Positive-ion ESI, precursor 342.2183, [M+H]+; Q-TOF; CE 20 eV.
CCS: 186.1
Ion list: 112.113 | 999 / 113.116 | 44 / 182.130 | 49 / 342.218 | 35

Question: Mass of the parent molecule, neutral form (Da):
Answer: 341.2103
Question: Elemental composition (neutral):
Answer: C20H27N3O2
Question: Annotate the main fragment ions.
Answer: 182.130 C9H16N3O+; 112.113 C7H14N+
Question: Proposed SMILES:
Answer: c1(C2(c3noc(C4CCCN4CCC)n3)CCC2)cccc(OC)c1
Question: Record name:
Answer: 3-[1-(3-methoxyphenyl)cyclobutyl]-5-(1-propylpyrrolidin-2-yl)-1,2,4-oxadiazole
